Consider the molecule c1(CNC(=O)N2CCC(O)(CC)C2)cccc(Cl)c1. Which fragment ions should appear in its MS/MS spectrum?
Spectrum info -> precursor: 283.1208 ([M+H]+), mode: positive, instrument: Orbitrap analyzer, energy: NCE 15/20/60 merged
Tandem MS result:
strong (>30%): 98.0960 [C6H12N+]
medium (5-30%): 283.1211 [C14H20ClN2O2+] 265.1103 [C14H18ClN2O+] 125.0148 [C7H6Cl+] 69.0695 [C5H9+] 69.0570 [C4H7N+] 56.0492 [C3H6N+]
weak (<5%): 70.0648 [C4H8N+]
